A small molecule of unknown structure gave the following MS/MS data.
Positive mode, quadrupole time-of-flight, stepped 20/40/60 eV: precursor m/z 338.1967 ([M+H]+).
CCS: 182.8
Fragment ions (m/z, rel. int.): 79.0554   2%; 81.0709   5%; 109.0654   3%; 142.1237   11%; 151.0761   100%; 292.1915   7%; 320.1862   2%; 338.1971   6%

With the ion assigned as [M+H]+, the free molecule has mass 338.1967 - 1.0073 = 337.1894.
formula_candidates=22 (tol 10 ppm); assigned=C18H27NO5; error=+1.5 ppm; rdbe=6
Fragment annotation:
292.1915 C17H26NO3+, loss of formic acid (or H2O + CO) (CH2O2)
151.0761 C9H11O2+, loss of C9H17NO3
142.1237 C8H16NO+, loss of C10H12O4
81.0709 C6H9+, loss of C12H19NO5
Fragment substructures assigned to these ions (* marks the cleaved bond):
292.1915 *C1(NC(=O)c2cc(C(C)C)oc2C)CC(OCC)C1(C)C
151.0761 *C(=O)c1cc(C(C)C)oc1C
142.1237 *NC1(*)CC(OCC)C1(C)C
Answer: C18H27NO5, C1(OCC)CC(NC(=O)c2cc(C(C)C)oc2C)(C(=O)O)C1(C)C
